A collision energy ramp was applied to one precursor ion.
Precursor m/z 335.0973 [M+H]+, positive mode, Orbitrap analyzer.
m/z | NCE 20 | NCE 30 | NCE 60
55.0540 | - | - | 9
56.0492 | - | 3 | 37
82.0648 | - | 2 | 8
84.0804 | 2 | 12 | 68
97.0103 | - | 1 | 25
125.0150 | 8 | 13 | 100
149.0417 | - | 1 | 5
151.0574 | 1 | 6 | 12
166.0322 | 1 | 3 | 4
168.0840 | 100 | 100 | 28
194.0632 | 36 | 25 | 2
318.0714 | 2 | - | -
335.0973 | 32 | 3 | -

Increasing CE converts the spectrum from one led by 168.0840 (C9H14NS+) to one led by 125.0150 (C7H6Cl+).
1. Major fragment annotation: 194.0632 C10H12NOS+, 168.0840 C9H14NS+, 151.0574 C9H11S+, 125.0150 C7H6Cl+, 97.0103 C5H5S+, 84.0804 C5H10N+, 56.0492 C3H6N+
2. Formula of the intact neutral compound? C17H19ClN2OS
3. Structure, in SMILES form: O=C(NCc1ccc(Cl)cc1)N1CCC(c2ccsc2)CC1
